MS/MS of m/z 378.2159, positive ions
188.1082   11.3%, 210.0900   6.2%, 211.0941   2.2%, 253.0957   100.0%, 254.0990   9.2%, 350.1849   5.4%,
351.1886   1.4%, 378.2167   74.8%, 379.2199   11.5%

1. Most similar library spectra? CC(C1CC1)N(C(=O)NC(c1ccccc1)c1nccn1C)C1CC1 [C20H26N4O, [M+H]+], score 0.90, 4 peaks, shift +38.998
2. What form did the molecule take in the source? [M+Na]+
3. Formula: C21H29N3O2
4. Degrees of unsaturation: 9
5. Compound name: N-[2-(2-oxopyrrolidin-1-yl)-1-phenylethyl]-7-azaspiro[3.5]nonane-7-carboxamide
6. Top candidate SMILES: O=C1CCCN1CC(NC(=O)N1CCC2(CCC2)CC1)c1ccccc1
7. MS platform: Bruker timsTOF Pro 2
8. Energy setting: 40 eV
9. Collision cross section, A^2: 200.7
